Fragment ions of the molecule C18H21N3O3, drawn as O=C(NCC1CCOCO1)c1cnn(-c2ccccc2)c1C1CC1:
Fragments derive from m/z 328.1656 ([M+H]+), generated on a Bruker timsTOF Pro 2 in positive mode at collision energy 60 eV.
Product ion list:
{"mzs": [183.0917, 182.0845, 181.0769, 168.0698, 167.0721, 166.0661, 156.0807, 128.0571],
 "intensities": [53, 100, 52, 58, 44, 41, 40, 39],
 "ion": ["C12H11N2+", "C12H10N2+", "C12H9N2+", "C11H8N2+", "", "C12H8N+", "", ""]}
CCS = 178.1
